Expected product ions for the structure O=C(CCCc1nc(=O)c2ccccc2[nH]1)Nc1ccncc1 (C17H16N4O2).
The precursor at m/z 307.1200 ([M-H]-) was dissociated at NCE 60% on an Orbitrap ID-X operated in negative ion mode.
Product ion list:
93.046 63
147.056 5
159.056 100
171.056 26
185.072 3
213.067 3
